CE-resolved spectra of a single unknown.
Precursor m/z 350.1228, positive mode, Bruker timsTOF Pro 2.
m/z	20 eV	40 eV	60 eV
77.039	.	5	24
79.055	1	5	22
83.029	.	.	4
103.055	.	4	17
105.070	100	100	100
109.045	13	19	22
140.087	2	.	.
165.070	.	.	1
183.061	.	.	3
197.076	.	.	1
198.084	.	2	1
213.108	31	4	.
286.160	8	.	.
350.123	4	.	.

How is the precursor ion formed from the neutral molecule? [M+H]+
Propose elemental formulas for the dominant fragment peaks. 109.045 C7H6F+; 105.070 C8H9+; 103.055 C8H7+; 79.055 C6H7+; 77.039 C6H5+
Candidate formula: C18H20FNO3S
Assigned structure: Cc1ccccc1CS(=O)(=O)CC(=O)N(C)Cc1ccccc1F
